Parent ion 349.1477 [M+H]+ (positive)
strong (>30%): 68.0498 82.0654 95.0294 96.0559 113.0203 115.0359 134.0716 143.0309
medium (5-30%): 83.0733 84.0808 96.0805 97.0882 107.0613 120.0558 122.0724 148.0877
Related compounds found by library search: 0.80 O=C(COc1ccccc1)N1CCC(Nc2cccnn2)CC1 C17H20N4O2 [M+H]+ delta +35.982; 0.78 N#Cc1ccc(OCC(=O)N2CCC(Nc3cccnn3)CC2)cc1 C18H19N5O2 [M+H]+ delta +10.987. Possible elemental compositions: C17H18F2N4O2 (+1.8 ppm), C12H24F3N2O4P (-6.2 ppm), C23H16N4 (+8.4 ppm); 74 CHNOPSFCl formulas within 10 ppm. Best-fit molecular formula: C17H18F2N4O2. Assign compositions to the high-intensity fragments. 115.0359 C6H5F2+; 113.0203 C6H3F2+; 96.0559 C4H6N3+; 95.0294 C6H4F+; 82.0654 C5H8N+. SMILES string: O=C(COc1ccc(F)cc1F)N1CCC(Nc2cccnn2)CC1. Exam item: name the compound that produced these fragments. 2-(2,4-difluorophenoxy)-1-{4-[(pyridazin-3-yl)amino]piperidin-1-yl}ethan-1-one. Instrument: Bruker timsTOF Pro 2. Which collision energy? 60 eV. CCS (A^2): 173.9.
